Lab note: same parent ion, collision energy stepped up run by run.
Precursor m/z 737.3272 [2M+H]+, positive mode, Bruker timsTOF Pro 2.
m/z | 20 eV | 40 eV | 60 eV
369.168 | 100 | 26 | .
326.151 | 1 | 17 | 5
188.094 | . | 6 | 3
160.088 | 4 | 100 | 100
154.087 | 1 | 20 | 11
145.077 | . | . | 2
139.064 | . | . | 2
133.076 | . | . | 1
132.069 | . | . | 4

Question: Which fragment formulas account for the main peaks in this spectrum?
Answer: 369.168 C18H21N6O3+, 154.087 C8H12NO2+
Question: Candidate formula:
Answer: C18H20N6O3
Question: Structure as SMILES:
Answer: COc1ccc(OC)c(NC(=O)CNc2cccc(-n3nnnc3C)c2)c1
